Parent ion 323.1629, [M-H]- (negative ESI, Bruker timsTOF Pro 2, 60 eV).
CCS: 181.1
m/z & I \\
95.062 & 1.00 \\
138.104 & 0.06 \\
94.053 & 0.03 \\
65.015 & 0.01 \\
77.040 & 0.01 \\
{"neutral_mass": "324.1699", "formula": "C17H20N6O", "fragments": "138.104 C7H12N3-; 95.062 C5H7N2-; 94.053 C5H6N2-", "smiles": "n1(-c2ccccc2)cc(NC(=O)NC(C)Cc2cc(C)[nH]n2)cn1", "name": "3-[1-(5-methyl-1H-pyrazol-3-yl)propan-2-yl]-1-(1-phenyl-1H-pyrazol-4-yl)urea"}
